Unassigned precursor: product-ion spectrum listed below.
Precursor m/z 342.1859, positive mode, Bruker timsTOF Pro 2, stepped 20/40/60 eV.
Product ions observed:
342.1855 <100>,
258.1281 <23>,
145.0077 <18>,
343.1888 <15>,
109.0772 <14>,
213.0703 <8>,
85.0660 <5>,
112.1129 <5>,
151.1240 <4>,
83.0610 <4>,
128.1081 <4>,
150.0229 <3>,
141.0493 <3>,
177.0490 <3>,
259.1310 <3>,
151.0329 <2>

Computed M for [M+H]+: 342.1859 - 1.0073 = 341.1786
Even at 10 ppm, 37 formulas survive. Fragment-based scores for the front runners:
C16H27N3O3S +3.8 ppm, 84%
C10H28N7O2PS +6.9 ppm, 80%
C9H24FN9O2S +8.4 ppm, 70%
Most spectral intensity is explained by C16H27N3O3S; it sits at +3.8 ppm with RDBE 5.
Assigned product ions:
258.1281 C11H20N3O2S+, loss of C5H8O
213.0703 C9H13N2O2S+, loss of C7H15NO
145.0077 C4H5N2O2S+, loss of C12H23NO
109.0772 C6H9N2+, loss of C10H19NO3S
85.0660 C5H9O+, loss of C11H19N3O2S
Everything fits 3-cyclopentyl-N-ethyl-1-methyl-N-(oxan-3-yl)-1H-pyrazole-4-sulfonamide, C16H27N3O3S, SMILES CCN(C1CCCOC1)S(=O)(=O)c1cn(C)nc1C1CCCC1.
